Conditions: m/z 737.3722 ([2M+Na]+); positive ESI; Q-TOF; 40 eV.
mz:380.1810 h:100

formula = C17H23N7O2
